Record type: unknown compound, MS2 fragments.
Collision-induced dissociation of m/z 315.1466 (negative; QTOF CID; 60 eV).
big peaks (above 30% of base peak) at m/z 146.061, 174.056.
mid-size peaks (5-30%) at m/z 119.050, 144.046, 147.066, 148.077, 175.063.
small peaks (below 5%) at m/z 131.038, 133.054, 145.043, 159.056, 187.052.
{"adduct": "[M-H]-", "formula": "C16H20N4O3", "smiles": "n1oc(CNC(C)c2ccc3c(c2)NC(=O)CO3)nc1C(C)C"}
